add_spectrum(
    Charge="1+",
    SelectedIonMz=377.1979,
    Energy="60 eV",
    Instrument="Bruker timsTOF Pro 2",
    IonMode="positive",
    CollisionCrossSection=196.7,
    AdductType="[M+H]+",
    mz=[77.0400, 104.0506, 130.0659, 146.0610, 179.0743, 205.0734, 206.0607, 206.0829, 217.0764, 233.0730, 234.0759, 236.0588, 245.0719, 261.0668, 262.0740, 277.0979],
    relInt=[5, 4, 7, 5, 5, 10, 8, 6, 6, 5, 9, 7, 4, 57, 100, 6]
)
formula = C22H24N4O2
smiles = COc1ccccc1-c1nn(-c2ccccc2)cc1C(=O)NCC1CCCN1
